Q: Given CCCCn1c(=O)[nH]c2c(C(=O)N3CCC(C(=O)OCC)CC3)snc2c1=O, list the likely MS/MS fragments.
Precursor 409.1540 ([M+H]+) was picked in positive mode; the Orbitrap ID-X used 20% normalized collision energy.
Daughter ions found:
121.0757 → 5
158.1171 → 8 (C8H16NO2+)
316.1325 → 52
328.0966 → 5
335.1164 → 7 (C15H19N4O3S+)
353.0911 → 24 (C14H17N4O5S+)
409.1539 → 100 (C18H25N4O5S+)
